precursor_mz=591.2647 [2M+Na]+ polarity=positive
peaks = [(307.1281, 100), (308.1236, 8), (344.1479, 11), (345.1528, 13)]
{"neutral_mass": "284.1386", "formula": "C14H16N6O", "precursor_ion": "C28H32N12NaO2+", "rdbe": "10", "instrument": "Bruker timsTOF Pro 2", "collision_energy": "20 eV", "ccs": "220.4"}
